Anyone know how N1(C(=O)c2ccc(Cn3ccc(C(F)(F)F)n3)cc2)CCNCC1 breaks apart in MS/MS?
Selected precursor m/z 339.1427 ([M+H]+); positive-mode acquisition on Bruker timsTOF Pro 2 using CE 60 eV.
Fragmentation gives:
strong (>30%): 89.039 [C7H5+] 155.061 [C10H7N2+]
medium (5-30%): 77.038 [C6H5+] 105.034 [C7H5O+] 123.029 128.050 [C9H6N+] 129.057 147.016 [C5H2F3N2+] 178.047 205.058 [C11H7F2N2+]
weak (<5%): 225.065 [C11H8F3N2+] 253.059 [C12H8F3N2O+]
CCS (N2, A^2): 181.8
